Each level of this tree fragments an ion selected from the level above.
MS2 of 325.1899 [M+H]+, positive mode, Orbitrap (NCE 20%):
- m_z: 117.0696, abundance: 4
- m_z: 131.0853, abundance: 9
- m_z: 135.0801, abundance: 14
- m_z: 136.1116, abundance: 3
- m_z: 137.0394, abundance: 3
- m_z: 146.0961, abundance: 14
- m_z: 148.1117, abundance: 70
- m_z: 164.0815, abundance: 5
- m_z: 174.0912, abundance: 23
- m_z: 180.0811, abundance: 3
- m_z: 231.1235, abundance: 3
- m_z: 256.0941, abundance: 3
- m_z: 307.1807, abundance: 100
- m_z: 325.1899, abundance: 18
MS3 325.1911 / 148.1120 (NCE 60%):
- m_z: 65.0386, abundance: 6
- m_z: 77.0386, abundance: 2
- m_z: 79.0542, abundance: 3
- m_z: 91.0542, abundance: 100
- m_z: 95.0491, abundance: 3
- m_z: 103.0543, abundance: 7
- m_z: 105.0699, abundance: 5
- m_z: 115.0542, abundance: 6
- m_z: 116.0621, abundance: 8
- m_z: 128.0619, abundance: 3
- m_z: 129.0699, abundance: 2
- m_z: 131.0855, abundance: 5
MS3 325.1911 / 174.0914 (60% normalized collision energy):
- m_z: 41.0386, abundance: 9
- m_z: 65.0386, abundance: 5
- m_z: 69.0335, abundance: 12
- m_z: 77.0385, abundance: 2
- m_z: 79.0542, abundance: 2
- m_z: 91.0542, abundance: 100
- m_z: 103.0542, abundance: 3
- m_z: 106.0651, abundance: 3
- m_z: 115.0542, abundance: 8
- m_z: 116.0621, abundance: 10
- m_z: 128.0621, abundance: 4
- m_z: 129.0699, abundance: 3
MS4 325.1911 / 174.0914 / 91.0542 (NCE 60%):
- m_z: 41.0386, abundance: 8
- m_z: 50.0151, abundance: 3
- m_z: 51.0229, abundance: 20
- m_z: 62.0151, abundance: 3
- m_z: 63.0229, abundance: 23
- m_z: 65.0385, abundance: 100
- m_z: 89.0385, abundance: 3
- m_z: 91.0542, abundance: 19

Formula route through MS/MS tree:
C20H25N2O2+, minus C10H11NO2 gives C10H14N+
C20H25N2O2+, minus C9H13NO gives C11H12NO+, minus C4H5NO gives C7H7+
Write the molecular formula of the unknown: C20H24N2O2
Molecular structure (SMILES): CC(O)c1ccc(CNC(=O)N2CCC(c3ccccc3)C2)cc1
